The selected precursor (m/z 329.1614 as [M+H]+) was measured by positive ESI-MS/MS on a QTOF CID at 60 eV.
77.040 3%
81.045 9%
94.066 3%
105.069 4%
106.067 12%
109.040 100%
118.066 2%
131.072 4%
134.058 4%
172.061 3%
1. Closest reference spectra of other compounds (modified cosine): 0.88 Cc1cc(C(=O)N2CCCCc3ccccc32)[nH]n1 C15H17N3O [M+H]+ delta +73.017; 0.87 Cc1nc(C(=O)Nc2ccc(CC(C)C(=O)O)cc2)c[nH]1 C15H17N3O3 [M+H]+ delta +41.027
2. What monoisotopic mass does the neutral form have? 328.1535
3. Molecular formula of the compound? C17H20N4O3
4. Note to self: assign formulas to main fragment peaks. 109.040 C5H5N2O+; 106.067 C7H8N+; 81.045 C4H5N2+
5. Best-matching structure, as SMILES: Cc1ccc(NC(=O)c2nc[nH]c2C)cc1C(=O)N1CCOCC1
6. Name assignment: 5-methyl-N-[4-methyl-3-(morpholine-4-carbonyl)phenyl]-1H-imidazole-4-carboxamide
